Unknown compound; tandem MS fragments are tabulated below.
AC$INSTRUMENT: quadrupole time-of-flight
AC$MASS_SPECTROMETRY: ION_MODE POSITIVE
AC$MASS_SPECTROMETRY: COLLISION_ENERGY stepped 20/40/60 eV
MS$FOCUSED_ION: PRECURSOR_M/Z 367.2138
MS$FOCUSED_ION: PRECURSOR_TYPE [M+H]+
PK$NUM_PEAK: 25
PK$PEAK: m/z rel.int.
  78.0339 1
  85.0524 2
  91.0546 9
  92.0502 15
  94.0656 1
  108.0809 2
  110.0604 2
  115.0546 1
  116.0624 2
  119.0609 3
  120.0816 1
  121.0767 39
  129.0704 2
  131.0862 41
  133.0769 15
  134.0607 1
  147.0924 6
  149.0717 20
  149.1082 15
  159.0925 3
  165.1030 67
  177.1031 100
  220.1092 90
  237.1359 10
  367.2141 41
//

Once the [M+H]+ adduct is accounted for, M = 367.2138 - 1.0073 = 366.2065 Da.
41 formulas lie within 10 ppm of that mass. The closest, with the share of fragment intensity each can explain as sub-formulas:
C18H27FN4O3 -0.5 ppm, 100%
C19H31N2O3P -1.9 ppm, 78%
C21H26N4O2 +2.6 ppm, 100%
C18H30N4O2S -6.6 ppm, 100%
Tie-break: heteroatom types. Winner C21H26N4O2 (+2.6 ppm, RDBE 11); runner-up C18H27FN4O3 needs more element kinds.
Top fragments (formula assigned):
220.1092 C11H14N3O2+, loss of C10H13N
177.1031 C10H13N2O+, loss of C11H14N2O
165.1030 C9H13N2O+, loss of C12H14N2O
131.0862 C10H11+, loss of C11H16N4O2
121.0767 C7H9N2+, loss of C14H18N2O2
Q: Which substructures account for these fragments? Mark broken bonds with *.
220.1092 *C(=O)NCc1cccnc1N1CCOCC1
177.1031 *Cc1cccnc1N1CCOCC1
165.1030 *c1cccnc1N1CCOCC1
131.0862 *C1CCCc2ccccc21
Assigned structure O=C(NCc1cccnc1N1CCOCC1)NC1CCCc2ccccc21; molecular formula C21H26N4O2.
